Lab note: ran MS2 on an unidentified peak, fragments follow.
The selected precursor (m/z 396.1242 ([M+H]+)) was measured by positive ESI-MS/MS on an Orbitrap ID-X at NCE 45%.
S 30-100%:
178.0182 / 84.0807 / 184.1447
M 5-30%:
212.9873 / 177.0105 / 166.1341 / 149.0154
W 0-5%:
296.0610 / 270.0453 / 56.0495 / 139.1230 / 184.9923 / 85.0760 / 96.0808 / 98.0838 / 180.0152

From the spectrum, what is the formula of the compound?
C19H23Cl2N3O2
What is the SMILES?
O=C(C1CC1c1ccc(Cl)cc1Cl)N1CCCC(N2CCNCC2=O)C1
